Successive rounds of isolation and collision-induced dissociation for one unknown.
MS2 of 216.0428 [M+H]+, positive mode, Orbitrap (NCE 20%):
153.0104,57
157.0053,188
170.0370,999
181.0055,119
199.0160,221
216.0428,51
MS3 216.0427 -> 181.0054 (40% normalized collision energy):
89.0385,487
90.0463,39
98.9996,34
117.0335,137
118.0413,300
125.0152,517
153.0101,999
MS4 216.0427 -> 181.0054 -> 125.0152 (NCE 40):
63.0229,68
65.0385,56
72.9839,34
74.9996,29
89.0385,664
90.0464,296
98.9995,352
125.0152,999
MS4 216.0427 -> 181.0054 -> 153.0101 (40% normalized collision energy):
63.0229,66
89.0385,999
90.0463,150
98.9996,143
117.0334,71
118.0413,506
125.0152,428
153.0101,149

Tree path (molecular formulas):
C9H11ClNO3+ -(H5NO)-> C9H6ClO2+ -(C2O2)-> C7H6Cl+
C9H11ClNO3+ -(H5NO)-> C9H6ClO2+ -(CO)-> C8H6ClO+
1. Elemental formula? C9H10ClNO3
2. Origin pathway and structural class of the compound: Amino acids and Peptides / Small peptides
3. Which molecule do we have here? 3-Chloro-L-tyrosine
4. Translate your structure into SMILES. NC(Cc1ccc(O)c(Cl)c1)C(=O)O
5. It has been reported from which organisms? Homo sapiens
